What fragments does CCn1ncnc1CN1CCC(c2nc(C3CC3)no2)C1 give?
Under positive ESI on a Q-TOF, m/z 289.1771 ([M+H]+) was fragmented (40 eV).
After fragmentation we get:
- Faint [up to 5%]: 98.0718
- Moderate [5 to 30%]: 83.0496
- Intense [over 30%]: 192.1134 110.0605 95.0609 82.0657
